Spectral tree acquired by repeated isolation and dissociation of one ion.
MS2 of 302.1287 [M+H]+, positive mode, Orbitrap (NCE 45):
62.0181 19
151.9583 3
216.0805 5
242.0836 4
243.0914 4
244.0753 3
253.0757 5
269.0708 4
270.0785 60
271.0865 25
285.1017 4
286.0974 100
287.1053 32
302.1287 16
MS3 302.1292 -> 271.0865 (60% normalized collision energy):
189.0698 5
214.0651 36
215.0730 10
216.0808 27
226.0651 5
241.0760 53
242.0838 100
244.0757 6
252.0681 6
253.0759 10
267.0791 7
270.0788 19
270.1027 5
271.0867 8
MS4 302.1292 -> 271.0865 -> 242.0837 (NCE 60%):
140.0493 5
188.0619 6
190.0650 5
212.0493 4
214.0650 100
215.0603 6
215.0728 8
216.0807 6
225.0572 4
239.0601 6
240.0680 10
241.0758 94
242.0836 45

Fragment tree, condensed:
C19H16N3O+ -(CH5N)-> C18H11N2O+ -(CHO)-> C17H10N2+
1. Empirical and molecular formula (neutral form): C19H15N3O
2. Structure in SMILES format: COc1nc(N)c(C#N)c(-c2ccccc2)c1-c1ccccc1
